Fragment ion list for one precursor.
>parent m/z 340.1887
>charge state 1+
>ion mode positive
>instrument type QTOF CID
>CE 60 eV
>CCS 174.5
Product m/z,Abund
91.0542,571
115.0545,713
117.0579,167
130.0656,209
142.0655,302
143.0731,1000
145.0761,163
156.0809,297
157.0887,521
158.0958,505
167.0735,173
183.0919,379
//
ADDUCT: [M+H]+
FORMULA: C17H21N7O
SMILES: Cc1ccccc1-n1nc(C)c(CN(C)C(=O)Cn2cnnn2)c1C
NAME: N-{[3,5-dimethyl-1-(2-methylphenyl)-1H-pyrazol-4-yl]methyl}-N-methyl-2-(1H-1,2,3,4-tetrazol-1-yl)acetamide
